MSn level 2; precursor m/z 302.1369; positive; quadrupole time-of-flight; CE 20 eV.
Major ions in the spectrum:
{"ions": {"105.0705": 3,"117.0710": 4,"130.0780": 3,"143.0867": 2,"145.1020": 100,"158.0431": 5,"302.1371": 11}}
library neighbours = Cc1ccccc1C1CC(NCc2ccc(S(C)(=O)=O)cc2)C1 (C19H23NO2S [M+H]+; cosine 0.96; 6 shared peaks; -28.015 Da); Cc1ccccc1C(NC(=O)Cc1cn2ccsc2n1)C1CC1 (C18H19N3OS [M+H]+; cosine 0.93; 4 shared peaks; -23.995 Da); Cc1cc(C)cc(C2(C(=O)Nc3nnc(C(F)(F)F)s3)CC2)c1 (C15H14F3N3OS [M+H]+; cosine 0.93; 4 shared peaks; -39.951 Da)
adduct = [M+H]+
formula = C15H18F3NO2
fragments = 158.0431 C4H7F3NO2+; 130.0780 C10H10+
smiles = c1cccc(C2CC(NC(=O)COCC(F)(F)F)C2)c1C
name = N-[(1r,3r)-3-(2-methylphenyl)cyclobutyl]-2-(2,2,2-trifluoroethoxy)acetamide
